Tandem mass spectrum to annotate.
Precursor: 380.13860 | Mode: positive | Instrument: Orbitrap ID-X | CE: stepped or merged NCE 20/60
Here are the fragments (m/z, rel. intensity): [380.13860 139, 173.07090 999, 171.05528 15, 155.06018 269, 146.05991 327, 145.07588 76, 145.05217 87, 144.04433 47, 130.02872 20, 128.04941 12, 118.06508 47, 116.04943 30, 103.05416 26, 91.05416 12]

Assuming [M+H-H2O]+, subtracting the adduct gives 380.13860 + 17.0033 = 397.1419 Da for the neutral.
At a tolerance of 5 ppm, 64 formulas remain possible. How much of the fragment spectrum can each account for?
C16H23N5O5S -0.3 ppm, 100%
C18H20N7O2P +0.7 ppm, 100%
C14H17F2N9O3 -0.9 ppm, 100%
C19H19F4N3O2 +1.4 ppm, 100%
C24H19N3O3 -1.9 ppm, 100%
Equal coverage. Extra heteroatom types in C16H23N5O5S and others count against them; C24H19N3O3 stands (-1.9 ppm, RDBE 17).
Formulas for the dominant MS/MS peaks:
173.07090 C10H9N2O+, loss of C14H9NO
155.06018 C10H7N2+, loss of C14H11NO2
146.05991 C9H8NO+, loss of C15H10N2O
145.07588 C9H9N2+, loss of C15H9NO2
145.05217 C9H7NO+, loss of C15H11N2O
144.04433 C9H6NO+, loss of C15H12N2O
118.06508 C8H8N+, loss of C16H10N2O2
Fragment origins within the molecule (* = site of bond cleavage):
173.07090 *Cc1nn(C)c(=O)c2ccccc12
Hence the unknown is Cn1nc(CNC(=O)c2ccccc2C(=O)c2ccccc2)c2ccccc2c1=O, corresponding to C24H19N3O3.
